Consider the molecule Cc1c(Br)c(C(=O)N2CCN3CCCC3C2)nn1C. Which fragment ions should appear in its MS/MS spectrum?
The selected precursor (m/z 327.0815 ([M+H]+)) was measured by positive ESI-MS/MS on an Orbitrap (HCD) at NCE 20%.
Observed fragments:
strong (>30%): 327.0813 [C13H20BrN4O+]
medium (5-30%): 125.1069 [C7H13N2+] 200.9658 [C6H6BrN2O+] 244.0078 [C8H11BrN3O+] 284.0393 [C11H15BrN3O+]
